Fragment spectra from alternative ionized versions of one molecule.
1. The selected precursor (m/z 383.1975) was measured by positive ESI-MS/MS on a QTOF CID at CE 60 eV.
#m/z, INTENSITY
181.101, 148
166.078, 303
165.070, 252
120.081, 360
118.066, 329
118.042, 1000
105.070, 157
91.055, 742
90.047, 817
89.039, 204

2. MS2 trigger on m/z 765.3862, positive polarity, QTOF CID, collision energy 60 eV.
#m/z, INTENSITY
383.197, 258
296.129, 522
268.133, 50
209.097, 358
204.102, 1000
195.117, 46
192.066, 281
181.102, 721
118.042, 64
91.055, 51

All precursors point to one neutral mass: 382.1902 from 383.1975 as [M+H]+, 382.1895 from 765.3862 as [2M+H]+.
Formula: C22H26N2O4
Fragments: from the [M+H]+ precursor, 120.081 C8H10N+, 118.066 C8H8N+, 118.042 C8H6O+, 91.055 C7H7+, 90.047 C7H6+
Smiles: c1ccccc1CCN(CC(=O)O)C(=O)c1ccc(CN2CCOCC2)cc1
